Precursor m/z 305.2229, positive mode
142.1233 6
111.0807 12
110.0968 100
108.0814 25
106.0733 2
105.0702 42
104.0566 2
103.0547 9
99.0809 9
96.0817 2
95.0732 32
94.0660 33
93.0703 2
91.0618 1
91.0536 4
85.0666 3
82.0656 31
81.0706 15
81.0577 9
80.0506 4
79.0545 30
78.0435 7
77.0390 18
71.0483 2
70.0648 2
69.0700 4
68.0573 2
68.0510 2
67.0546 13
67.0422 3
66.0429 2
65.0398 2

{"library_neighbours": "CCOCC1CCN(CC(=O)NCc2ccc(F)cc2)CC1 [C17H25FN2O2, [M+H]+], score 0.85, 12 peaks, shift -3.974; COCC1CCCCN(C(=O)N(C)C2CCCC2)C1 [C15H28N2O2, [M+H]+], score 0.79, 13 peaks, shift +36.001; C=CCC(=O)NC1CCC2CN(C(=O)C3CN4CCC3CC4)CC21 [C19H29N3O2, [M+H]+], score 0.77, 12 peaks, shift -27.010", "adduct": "[M+H]+", "neutral_mass": "304.2151", "formula": "C18H28N2O2", "name": "2-(4-methoxyazepan-1-yl)-N-methyl-N-[(2-methylphenyl)methyl]acetamide", "smiles": "COC1CCCN(CC(=O)N(C)Cc2ccccc2C)CC1", "instrument": "Bruker timsTOF Pro 2", "collision_energy": "60 eV", "ccs": "176.3"}
